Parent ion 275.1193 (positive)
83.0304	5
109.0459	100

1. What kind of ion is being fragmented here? [M+H]+
2. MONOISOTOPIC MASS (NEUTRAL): 274.1118
3. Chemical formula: C15H15FN2O2
4. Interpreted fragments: 109.0459 C7H6F+
5. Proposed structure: O=C(CO)Nc1cccc(NCc2ccc(F)cc2)c1
6. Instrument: Bruker timsTOF Pro 2
7. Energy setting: 40 eV
8. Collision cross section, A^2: 167.8
